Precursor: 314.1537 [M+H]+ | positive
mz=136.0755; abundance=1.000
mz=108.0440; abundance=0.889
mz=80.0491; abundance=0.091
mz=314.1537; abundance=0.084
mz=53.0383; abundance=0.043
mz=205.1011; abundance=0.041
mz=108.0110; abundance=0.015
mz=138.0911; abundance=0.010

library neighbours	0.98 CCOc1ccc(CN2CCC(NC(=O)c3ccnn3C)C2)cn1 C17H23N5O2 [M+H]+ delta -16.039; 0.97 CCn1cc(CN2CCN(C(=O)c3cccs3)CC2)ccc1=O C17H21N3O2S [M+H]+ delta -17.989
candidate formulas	C12H17F2N7O (+0.5 ppm), C14H23N3O3S (+1.3 ppm), C12H28NO4PS (-4.0 ppm), C15H16FN7 (+4.2 ppm), C8H24N7O2PS (+4.6 ppm); 19 CHNOPSFCl formulas within 5 ppm
formula	C14H23N3O3S
smiles	CCOc1ccc(CN2CCN(S(=O)(=O)CC)CC2)cn1
name	1-(ETHANESULFONYL)-4-[(6-ETHOXYPYRIDIN-3-YL)METHYL]PIPERAZINE
instrument	Orbitrap ID-X
collision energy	merged NCE 15/20/60
